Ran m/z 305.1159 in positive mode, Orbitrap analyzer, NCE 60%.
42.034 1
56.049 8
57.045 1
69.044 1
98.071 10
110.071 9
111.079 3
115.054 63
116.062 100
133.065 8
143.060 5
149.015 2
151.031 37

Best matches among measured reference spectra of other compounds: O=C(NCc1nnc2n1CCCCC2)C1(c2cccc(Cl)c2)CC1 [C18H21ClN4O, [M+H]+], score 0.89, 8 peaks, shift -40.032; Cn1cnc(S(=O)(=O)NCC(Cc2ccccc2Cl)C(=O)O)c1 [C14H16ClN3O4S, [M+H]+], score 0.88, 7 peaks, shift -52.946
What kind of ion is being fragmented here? [M+H]+
MolecularFormula: C15H17ClN4O
Give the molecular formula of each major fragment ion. 151.031 C9H8Cl+, 116.062 C9H8+, 115.054 C9H7+, 110.071 C5H8N3+, 98.071 C4H8N3+, 56.049 C3H6N+
2D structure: Cc1nnc(CNC(=O)C2(c3ccc(Cl)cc3)CC2)n1C
